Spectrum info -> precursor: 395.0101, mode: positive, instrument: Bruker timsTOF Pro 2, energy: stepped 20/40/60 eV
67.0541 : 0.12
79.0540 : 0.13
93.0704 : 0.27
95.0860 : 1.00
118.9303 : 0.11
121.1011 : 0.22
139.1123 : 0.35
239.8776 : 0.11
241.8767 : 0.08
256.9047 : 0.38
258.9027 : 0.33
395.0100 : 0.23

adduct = [M+H]+
formula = C13H19BrN2O3S2
fragments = 256.9047 C4H6BrN2O2S2+, 239.8776 C4H3BrNO2S2+, 139.1123 C9H15O+, 121.1011 C9H13+, 95.0860 C7H11+, 93.0704 C7H9+, 79.0540 C6H7+, 67.0541 C5H7+
smiles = Cc1nc(S(=O)(=O)NC2CCCC23CCOCC3)sc1Br
